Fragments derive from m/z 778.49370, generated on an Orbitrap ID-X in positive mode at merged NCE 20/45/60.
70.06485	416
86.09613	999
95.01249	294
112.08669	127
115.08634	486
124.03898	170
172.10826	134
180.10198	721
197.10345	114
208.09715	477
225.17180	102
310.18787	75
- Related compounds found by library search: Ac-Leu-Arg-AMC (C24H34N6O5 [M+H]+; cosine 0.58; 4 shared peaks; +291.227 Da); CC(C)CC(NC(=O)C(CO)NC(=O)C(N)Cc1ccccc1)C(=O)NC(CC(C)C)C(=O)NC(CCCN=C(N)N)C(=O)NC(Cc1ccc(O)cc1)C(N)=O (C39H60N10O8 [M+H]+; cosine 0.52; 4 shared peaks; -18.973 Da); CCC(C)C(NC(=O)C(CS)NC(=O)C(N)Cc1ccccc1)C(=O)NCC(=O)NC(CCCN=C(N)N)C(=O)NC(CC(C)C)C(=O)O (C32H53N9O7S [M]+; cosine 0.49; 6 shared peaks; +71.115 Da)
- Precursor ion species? [M+H]+
- If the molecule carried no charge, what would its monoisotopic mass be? 777.4861
- Formula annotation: C36H63N11O8
- Which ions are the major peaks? 180.10198 C10H14NO2+, 115.08634 C5H11N2O+, 86.09613 C5H12N+
- Which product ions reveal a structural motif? 86.09613 = leucine/isoleucine immonium
- SMILES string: N(C(=O)C(CCCN=C(N)N)NC(=O)CNC(=O)C(NC(=O)C(CC(C)C)NC(=O)c1ccco1)C(C)CC)C(CC(C)C)C(=O)NC(CCCN)C(N)=O
- Name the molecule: 2-furoyl-LIGRLO-amide
